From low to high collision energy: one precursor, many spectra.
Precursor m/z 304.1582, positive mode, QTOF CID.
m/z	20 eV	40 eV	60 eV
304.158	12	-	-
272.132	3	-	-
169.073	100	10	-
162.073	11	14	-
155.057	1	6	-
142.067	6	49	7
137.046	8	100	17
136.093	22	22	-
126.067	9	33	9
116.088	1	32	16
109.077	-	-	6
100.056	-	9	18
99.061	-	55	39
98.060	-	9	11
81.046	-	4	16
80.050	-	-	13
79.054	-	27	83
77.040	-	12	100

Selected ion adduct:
[M+H]+
Major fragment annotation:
169.073 C6H9N4O2+, 162.073 C7H10F2NO+, 142.067 C7H9FNO+, 137.046 C5H5N4O+, 136.093 C6H12F2N+, 126.067 C5H8N3O+, 116.088 C6H11FN+, 100.056 C5H7FN+
Elemental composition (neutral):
C12H19F2N5O2
What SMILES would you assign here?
COCc1nnc(CNC(=O)N2CCC(F)(F)CC2C)[nH]1
